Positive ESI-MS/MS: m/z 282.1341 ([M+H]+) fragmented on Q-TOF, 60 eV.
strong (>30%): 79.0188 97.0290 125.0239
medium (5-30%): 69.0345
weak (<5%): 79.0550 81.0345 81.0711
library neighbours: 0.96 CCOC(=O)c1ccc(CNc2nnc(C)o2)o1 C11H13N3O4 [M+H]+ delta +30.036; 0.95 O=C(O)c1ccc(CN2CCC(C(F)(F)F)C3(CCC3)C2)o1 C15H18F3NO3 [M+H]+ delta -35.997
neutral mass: 281.1263
formula: C14H19NO5
groups: carboxylic acid, amide, furan
smiles: CCC1OCCC1C(=O)N(C)Cc1ccc(C(=O)O)o1
